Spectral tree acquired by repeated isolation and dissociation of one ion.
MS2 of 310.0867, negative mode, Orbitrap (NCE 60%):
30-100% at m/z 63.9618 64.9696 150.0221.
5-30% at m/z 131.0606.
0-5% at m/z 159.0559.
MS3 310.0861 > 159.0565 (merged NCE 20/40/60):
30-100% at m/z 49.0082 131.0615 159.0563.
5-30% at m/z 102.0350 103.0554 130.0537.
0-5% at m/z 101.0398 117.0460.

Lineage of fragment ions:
C13H16N3O4S- -(C4H9NO3S)-> C9H7N2O-
1. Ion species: [M-H]-
2. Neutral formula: C13H17N3O4S
3. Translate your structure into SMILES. Cc1[nH]nc(-c2ccc(S(=O)(=O)N3CCOCC3)o2)c1C
4. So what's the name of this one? 4-{[5-(3,4-DIMETHYL-1H-PYRAZOL-5-YL)FURAN-2-YL]SULFONYL}MORPHOLINE
